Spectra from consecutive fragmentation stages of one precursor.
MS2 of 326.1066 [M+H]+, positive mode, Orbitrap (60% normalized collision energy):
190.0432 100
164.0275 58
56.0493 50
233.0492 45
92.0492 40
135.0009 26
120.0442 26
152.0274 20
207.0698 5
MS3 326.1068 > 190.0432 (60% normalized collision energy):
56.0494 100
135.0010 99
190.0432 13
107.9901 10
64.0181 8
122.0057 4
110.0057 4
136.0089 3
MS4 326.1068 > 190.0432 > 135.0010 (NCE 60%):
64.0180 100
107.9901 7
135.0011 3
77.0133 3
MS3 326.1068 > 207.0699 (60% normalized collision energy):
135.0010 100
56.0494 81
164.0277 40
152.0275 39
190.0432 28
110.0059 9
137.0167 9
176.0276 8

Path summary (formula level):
C16H16N5OS+ -(C7H8N2O)-> C9H8N3S+ -(C3H5N)-> C6H3N2S+
C16H16N5OS+ -(C7H5NO)-> C9H11N4S+
Question: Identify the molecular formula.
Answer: C16H15N5OS
Question: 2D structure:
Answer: O=C(Cc1cccnc1)NC1CN(c2ncnc3ccsc23)C1
